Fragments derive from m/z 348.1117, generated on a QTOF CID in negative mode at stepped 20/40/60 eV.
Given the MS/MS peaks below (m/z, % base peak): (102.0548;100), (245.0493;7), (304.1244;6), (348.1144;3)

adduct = [M-H]-
formula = C17H20ClN3O3
neutral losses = CO2 (carbon dioxide) to 304.1244
groups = carboxylic acid, amide, benzene ring, pyrazole, aryl chloride
smiles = CCN(CC(=O)O)C(=O)Cc1c(C)nn(-c2ccc(Cl)cc2)c1C
